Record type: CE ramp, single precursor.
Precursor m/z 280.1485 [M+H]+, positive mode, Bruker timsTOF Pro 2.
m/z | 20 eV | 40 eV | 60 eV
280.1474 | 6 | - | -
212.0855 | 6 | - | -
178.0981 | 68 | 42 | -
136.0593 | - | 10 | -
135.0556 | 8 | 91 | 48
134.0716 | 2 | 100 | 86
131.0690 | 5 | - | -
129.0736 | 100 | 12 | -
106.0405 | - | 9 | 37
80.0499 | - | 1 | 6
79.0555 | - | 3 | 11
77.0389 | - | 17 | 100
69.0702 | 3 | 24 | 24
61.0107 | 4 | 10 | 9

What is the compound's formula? C14H21N3OS
Molecular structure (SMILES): O=C(NCCSC1CCCC1)c1cc(C2CC2)[nH]n1
